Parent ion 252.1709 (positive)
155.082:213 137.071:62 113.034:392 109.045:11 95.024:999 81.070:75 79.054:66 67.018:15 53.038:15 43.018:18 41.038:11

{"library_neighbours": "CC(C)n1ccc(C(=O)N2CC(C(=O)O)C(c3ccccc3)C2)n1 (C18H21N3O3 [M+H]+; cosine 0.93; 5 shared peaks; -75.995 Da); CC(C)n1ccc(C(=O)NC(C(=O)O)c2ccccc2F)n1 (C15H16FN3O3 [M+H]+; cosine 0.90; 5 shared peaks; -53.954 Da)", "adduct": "[M+H]+", "candidate_formulas": "C13H21N3O2 (+1.0 ppm), C10H22FN3O3 (-3.6 ppm), C8H22ClN7 (+4.4 ppm)", "formula": "C13H21N3O2", "smiles": "C1CCOC(CNC(=O)c2ccn(C(C)C)n2)C1", "instrument": "Orbitrap ID-X", "collision_energy": "60% (normalized)"}
